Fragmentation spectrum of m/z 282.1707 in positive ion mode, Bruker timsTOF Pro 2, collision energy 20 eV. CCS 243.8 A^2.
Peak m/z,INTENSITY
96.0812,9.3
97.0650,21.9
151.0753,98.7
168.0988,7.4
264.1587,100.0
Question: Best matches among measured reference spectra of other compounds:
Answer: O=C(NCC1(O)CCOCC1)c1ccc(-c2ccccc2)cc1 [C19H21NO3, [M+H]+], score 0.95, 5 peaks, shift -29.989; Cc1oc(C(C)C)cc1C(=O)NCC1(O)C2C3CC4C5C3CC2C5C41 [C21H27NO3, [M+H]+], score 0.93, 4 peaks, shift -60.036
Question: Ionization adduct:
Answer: [M+H]+
Question: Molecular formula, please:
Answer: C15H23NO4
Question: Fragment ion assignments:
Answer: 264.1587 C15H22NO3+, 151.0753 C9H11O2+, 97.0650 C6H9O+, 96.0812 C6H10N+
Question: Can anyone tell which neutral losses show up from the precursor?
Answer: H2O (water) to 264.1587
Question: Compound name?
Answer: N-[(4-hydroxyoxan-4-yl)methyl]-2-methyl-5-(propan-2-yl)furan-3-carboxamide
Question: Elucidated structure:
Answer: Cc1oc(C(C)C)cc1C(=O)NCC1(O)CCOCC1
